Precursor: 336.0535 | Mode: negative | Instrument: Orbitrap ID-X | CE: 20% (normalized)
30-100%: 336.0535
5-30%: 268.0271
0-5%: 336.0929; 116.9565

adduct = [M-H]-
neutral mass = 337.0618
formula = C18H12ClN3O2
fragments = 268.0271 C14H7ClN3O-
smiles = c1ccoc1C(=O)Nc1ccc(Cl)c(-c2nc3ccccc3[nH]2)c1
